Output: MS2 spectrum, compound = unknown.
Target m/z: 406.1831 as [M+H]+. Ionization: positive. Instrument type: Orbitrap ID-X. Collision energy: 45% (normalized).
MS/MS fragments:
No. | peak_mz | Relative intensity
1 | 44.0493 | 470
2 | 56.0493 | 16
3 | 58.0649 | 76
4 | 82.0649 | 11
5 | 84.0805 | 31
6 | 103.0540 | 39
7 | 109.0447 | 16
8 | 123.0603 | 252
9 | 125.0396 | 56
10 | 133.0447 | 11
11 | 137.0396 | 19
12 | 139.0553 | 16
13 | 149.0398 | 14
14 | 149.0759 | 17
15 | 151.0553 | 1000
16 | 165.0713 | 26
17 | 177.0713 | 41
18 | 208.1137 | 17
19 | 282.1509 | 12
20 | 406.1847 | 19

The [M+H]+ assignment implies a neutral mass of 406.1831 - 1.0073 = 405.1758 Da.
Within 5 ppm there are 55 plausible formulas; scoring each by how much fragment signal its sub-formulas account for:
C19H26F3NO5 -1.2 ppm, 100%
C22H25F2NO4 +1.6 ppm, 100%
C14H24FN7O6 -3.4 ppm, 100%
The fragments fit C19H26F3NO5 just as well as C22H25F2NO4, but the true formula is C22H25F2NO4 (+1.6 ppm, RDBE 10).
Sub-formulas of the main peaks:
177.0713 C11H10FO+, loss of C11H16FNO3
151.0553 C9H8FO+, loss of C13H18FNO3
125.0396 C7H6FO+, loss of C15H20FNO3
123.0603 C8H8F+, loss of C14H18FNO4
103.0540 C8H7+, loss of C14H19F2NO4
58.0649 C3H8N+, loss of C19H18F2O4
44.0493 C2H6N+, loss of C20H20F2O4
Confirmed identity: Levonebivolol, C22H25F2NO4, OC(CNCC(O)C1CCc2cc(F)ccc2O1)C1CCc2cc(F)ccc2O1
